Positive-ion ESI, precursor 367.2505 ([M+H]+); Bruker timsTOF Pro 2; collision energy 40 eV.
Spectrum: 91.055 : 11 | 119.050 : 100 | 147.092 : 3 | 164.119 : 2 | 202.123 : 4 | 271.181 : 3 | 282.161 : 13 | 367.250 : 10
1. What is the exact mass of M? 366.2420
2. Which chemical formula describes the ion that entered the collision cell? C22H31N4O+
3. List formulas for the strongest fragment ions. 282.161 C17H20N3O+, 119.050 C8H7O+, 91.055 C7H7+
4. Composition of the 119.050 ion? C8H7O+
5. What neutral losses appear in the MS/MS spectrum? C5H11N (piperidine) to 282.161
6. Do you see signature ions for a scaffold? 91.055 = benzyl/tropylium
7. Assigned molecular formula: C22H30N4O
8. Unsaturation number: 10
9. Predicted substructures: amide; tertiary amine; benzene ring; piperidine; pyrazole
10. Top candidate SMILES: Cn1nccc1C1CCCN(Cc2cccc(C(=O)N3CCCCC3)c2)C1
